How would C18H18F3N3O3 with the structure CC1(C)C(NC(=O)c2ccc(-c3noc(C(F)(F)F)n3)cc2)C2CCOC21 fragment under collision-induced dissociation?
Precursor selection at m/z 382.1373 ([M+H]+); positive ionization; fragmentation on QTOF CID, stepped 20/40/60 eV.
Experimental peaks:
strong (30-100%)	241.0224 [C10H4F3N2O2+] 382.1376 [C18H19F3N3O3+] 125.0966 [C8H13O+]
medium (5-30%)	144.0323 [C8H4N2O+] 116.0372 [C7H4N2+] 107.0857 [C8H11+] 90.0340 [C6H4N+] 97.0649 [C6H9O+] 258.0491 [C10H7F3N3O2+] 213.0279 [C9H4F3N2O+] 91.0544 [C7H7+]
weak (0-5%)	95.0856 [C7H11+] 163.0312 79.0541 [C6H7+] 83.0493 [C5H7O+] 68.9948 [CF3+] 193.0217 135.0359 165.0263 [C8H3F2N2+] 75.0231 [C6H3+]
CCS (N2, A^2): 189.5
